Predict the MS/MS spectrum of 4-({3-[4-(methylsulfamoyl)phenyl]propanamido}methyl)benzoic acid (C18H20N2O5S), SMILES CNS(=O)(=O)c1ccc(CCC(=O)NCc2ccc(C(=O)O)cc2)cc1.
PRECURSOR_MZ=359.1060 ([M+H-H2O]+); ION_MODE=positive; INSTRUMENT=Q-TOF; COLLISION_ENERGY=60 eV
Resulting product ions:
77.039	22
89.039	15
91.054	18
107.050	28
116.050	60
118.066	21
120.081	100
131.061	28
131.073	33
145.076	23
165.071	30
166.078	32
167.084	18
178.078	46
179.085	30
224.106	19
